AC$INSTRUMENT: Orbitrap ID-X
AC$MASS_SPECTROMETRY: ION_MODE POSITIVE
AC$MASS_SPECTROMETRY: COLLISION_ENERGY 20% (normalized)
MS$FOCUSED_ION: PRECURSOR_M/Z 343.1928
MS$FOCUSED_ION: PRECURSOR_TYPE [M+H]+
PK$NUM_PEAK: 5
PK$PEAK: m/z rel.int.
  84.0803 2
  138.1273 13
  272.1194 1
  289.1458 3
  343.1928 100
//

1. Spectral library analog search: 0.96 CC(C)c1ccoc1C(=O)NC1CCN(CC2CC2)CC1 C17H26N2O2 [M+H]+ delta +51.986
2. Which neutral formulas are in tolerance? C19H23FN4O (-0.2 ppm), C11H27FN6O3S (+1.7 ppm), C18H30O4S (-2.8 ppm), C15H32Cl2N2O2 (+4.2 ppm); 21 CHNOPSFCl formulas within 5 ppm
3. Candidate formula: C19H23FN4O
4. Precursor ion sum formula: C19H24FN4O+
5. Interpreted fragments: 289.1458 C15H18FN4O+; 138.1273 C9H16N+
6. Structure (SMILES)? O=C(NC1CCN(CC2CC2)CC1)c1ccn(-c2ccc(F)cc2)n1
